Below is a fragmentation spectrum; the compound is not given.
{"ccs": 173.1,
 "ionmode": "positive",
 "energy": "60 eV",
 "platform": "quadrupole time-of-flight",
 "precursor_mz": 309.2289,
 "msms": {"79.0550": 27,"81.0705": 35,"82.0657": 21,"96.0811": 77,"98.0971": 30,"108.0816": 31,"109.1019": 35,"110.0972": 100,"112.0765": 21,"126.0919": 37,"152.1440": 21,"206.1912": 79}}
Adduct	[M+H]+
Formula	C16H28N4O2
Smiles	C1CC(C)CCC1(O)CN1CCCC(O)(Cn2ccnn2)C1
